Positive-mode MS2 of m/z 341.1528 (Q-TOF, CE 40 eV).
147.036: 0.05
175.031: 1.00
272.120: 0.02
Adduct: [M+H]+
Formula: C17H17FN6O
Groups: amide; benzene ring; piperidine; aryl fluoride
Smiles: C1CCC(Cn2cncn2)CN1C(=O)c1cc2nccnc2cc1F
